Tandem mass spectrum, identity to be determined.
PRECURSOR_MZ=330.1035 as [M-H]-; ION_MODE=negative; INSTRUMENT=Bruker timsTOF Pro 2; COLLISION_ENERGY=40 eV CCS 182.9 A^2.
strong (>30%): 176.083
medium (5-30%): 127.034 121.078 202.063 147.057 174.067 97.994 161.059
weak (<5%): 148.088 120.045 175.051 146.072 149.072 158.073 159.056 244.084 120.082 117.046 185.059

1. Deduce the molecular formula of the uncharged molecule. C15H17N5O2S
2. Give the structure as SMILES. c12cc(=O)[nH]n1c(C)c(CC(=O)Nc1nc(CC)cs1)c(C)n2
